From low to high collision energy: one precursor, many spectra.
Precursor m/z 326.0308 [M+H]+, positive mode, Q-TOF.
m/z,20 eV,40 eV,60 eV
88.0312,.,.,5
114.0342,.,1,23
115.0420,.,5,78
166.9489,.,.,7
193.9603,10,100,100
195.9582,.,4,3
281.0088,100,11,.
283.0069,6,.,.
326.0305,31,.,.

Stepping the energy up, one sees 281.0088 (C12H11BrFN2+) lose its lead to 193.9603 (C8H5BrN+).
Question: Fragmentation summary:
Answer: 281.0088 C12H11BrFN2+; 193.9603 C8H5BrN+; 115.0420 C8H5N+; 114.0342 C8H4N+
Question: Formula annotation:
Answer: C13H13BrFN3O
Question: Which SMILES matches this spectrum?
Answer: NC(=O)C1CC(F)CN1Cc1cc(C#N)ccc1Br
